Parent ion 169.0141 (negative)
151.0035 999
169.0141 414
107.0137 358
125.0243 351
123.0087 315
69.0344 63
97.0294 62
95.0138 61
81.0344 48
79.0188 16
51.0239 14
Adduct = [M-H]-
Candidate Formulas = C5H8F2O2S (+0.4 ppm), C7H6O5 (-0.9 ppm)
Formula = C7H6O5
Fragments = 151.0035 C7H3O4-, 125.0243 C6H5O3-, 107.0137 C6H3O2-
Smiles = O=C(O)c1ccc(O)c(O)c1O
Name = 2,3,4-TRIHYDROXYBENZOIC ACID
Instrument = Orbitrap ID-X
Collision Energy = NCE 30
